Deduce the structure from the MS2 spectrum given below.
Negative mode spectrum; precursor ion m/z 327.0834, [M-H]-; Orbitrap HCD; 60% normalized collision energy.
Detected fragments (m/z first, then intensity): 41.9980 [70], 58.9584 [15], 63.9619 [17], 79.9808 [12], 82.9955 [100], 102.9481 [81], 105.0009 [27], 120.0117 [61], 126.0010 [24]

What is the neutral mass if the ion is [M-H]-? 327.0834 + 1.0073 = 328.0907 Da.
5 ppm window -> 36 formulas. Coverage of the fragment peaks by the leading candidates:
C8H21N6O2PS2 +0.5 ppm, 76%
C11H18F2N2O5S +0.7 ppm, 76%
C14H20N2O3S2 -2.6 ppm, 76%
C14H17FN2O4S +4.2 ppm, 76%
Candidate C14H20N2O3S2 preferred (-2.6 ppm, RDBE 6); candidates such as C8H21N6O2PS2 achieve the same coverage only with more heteroatom kinds.
Fragment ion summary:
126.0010 C5H4NOS-, loss of C9H15NO2S
120.0117 C3H6NO2S-, loss of C11H13NOS
105.0009 C3H5O2S-, loss of C11H14N2OS
82.9955 C4H3S-, loss of C10H16N2O3S
79.9808 H2NO2S-, loss of C14H17NOS
63.9619 O2S-, loss of C14H19N2OS
41.9980 CNO-, loss of C13H19NO2S2; cyanate
Pieces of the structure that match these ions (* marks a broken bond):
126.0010 *NC(=O)c1ccsc1
120.0117 *N(*)S(=O)(=O)C1CC1
105.0009 *S(=O)(=O)C1CC1
82.9955 *c1ccsc1
All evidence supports C14H20N2O3S2 with the connectivity C1CC1S(=O)(=O)N1CCC(CNC(=O)c2ccsc2)CC1.
